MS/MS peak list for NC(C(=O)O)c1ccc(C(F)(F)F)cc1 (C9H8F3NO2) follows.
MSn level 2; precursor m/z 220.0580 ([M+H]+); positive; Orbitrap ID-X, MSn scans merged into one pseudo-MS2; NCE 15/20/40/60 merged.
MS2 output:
<peaks>
1) m/z 51.0229 (I 3)
2) m/z 77.0385 (I 3) = C6H5+
3) m/z 95.0490 (I 6)
4) m/z 127.0352 (I 100) = C7H5F2+
5) m/z 174.0527 (I 76) = C8H7F3N+
6) m/z 175.0366 (I 11) = C8H6F3O+
7) m/z 203.0318 (I 36) = C9H6F3O2+
8) m/z 220.0591 (I 15) = C9H9F3NO2+
</peaks>
